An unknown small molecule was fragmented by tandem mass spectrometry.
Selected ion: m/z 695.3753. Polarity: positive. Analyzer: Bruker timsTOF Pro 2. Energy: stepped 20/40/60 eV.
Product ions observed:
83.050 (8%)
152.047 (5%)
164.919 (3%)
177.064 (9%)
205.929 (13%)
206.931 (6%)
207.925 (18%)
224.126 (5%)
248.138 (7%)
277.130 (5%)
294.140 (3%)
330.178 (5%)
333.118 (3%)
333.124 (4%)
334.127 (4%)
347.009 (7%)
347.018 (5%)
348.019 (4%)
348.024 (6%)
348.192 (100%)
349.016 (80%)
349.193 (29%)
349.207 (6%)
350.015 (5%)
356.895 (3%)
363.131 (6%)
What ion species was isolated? [2M+H]+. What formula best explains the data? C18H25N3O4. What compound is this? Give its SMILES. CCC1CN(C(=O)c2cnc(OCC3CC3)cn2)CC2(CCOC2)O1.
